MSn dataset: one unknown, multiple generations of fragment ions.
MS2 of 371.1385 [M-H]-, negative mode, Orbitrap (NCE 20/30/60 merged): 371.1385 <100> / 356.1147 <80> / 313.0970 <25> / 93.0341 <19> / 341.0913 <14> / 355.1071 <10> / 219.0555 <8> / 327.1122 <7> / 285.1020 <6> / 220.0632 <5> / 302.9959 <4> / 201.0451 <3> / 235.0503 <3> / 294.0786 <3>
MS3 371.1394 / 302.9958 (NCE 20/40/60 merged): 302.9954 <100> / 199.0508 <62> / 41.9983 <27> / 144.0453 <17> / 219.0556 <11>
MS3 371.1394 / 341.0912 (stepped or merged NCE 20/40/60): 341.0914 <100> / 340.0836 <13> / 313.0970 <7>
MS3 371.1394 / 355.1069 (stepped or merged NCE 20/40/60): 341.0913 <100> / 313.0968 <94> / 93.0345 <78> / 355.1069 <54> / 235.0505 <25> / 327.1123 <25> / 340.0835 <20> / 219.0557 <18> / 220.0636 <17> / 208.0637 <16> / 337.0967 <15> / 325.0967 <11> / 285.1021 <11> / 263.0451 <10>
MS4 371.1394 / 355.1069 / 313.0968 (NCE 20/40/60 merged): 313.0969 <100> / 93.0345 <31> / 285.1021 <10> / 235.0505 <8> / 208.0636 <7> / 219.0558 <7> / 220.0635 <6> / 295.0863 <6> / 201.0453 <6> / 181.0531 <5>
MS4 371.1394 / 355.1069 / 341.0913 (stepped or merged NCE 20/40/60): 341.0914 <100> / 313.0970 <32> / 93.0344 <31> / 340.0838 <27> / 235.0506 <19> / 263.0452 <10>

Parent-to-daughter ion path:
C23H19N2O3-, minus C2H6 gives C21H13N2O3-
C23H19N2O3-, minus CH4 gives C22H15N2O3-, minus C2H2O gives C20H13N2O2-
C23H19N2O3-, minus CH4 gives C22H15N2O3-, minus CH2 gives C21H13N2O3-
What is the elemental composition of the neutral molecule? C23H20N2O3
Proposed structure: COc1cc2nccc(Nc3cccc(Oc4ccccc4)c3)c2cc1OC
